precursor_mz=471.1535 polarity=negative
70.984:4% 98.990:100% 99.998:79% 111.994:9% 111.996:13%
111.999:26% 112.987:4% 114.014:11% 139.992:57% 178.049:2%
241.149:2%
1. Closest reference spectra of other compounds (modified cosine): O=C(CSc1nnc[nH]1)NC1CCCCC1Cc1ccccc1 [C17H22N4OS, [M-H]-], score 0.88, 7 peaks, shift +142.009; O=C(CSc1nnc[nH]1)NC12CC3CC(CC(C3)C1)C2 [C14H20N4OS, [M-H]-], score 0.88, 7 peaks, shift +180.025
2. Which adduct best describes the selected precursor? [M+HCOO]-
3. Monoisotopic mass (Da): 426.1548
4. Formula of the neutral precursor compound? C22H26N4OS2
5. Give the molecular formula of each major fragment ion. 139.992 C4H2N3OS-, 114.014 C3H4N3S-, 111.996 C3H2N3S-, 99.998 C2H2N3S-, 98.990 C4H3OS-
6. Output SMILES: CC(NC(=O)CSc1nncn1CCc1cccs1)c1ccc2c(c1)CCCC2
7. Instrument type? Bruker timsTOF Pro 2
8. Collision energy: 60 eV
9. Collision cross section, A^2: 209.1
